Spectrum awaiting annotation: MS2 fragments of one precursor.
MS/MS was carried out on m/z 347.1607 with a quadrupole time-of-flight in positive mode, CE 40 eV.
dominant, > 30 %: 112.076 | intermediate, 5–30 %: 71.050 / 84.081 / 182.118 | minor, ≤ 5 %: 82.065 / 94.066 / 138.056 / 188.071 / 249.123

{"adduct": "[M+H]+", "neutral_mass": "346.1529", "precursor_ion": "C18H23N2O5+", "diagnostic_ions": "84.081 = tetrahydropyridinium (piperidine type)", "formula": "C18H22N2O5", "groups": "amide, benzene ring, piperidine", "smiles": "O=C(Nc1ccc2c(c1)OCO2)C1CCN(C(=O)C2CCCO2)CC1"}
